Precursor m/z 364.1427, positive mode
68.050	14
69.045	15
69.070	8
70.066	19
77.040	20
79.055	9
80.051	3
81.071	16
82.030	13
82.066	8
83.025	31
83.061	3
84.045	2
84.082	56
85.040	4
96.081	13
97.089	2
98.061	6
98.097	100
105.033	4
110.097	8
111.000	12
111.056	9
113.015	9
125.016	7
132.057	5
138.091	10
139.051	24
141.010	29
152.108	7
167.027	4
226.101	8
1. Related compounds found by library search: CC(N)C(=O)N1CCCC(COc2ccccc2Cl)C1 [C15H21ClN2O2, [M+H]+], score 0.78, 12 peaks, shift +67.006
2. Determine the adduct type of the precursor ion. [M+H]+
3. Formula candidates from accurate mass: C18H22ClN3O3 (+1.3 ppm), C16H18FN5O4 (+3.1 ppm), C12H23F2NO9 (+3.7 ppm), C14H15F2N9O (-3.7 ppm), C12H24ClF2N3O5 (-5.0 ppm); 89 CHNOPSFCl formulas within 10 ppm
4. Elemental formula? C18H22ClN3O3
5. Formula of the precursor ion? C18H23ClN3O3+
6. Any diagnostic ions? 84.082 = tetrahydropyridinium (piperidine type), 77.040 = phenyl
7. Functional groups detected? amide, benzene ring, piperidine, aryl chloride
8. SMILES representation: C(Oc1ccccc1Cl)C1CCCN(C(=O)CCc2nc(C)no2)C1
9. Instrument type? Bruker timsTOF Pro 2
10. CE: 60 eV
11. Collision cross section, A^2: 181.9
